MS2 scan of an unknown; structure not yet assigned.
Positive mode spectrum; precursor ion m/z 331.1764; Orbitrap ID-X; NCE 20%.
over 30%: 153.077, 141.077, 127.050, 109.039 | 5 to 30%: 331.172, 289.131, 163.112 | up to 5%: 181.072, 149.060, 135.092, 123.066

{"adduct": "[M+H]+", "neutral_mass": "330.1692", "precursor_ion": "C17H23N4O3+", "fragments": "153.077 C6H9N4O+, 141.077 C5H9N4O+, 109.039 C5H5N2O+", "formula": "C17H22N4O3", "rdbe": "9", "groups": "amide, benzene ring, pyrazole", "smiles": "Cc1ccc(C(C)C)c(OCC(=O)NNC(=O)c2cc(C)[nH]n2)c1", "name": "N'-[(2-isopropyl-5-methylphenoxy)acetyl]-3-methyl-1H-pyrazole-5-carbohydrazide"}
